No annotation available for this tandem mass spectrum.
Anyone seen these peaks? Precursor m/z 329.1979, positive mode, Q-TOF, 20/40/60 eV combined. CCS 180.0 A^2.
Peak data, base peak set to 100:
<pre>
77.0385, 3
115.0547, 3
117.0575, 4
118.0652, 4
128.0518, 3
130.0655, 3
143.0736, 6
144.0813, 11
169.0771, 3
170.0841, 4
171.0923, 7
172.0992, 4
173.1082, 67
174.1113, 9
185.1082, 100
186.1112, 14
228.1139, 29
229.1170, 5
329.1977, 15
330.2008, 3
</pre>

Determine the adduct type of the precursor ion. [M+H]+
Q: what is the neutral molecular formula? C18H24N4O2
Write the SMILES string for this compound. Cc1nn(-c2ccccc2)c(C)c1CNC(=O)NCC1CCOC1
